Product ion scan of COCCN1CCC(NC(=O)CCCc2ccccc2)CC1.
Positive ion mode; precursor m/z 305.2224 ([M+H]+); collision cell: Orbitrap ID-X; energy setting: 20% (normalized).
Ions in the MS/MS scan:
strong (>30%): 305.2221
medium (5-30%): 142.1221
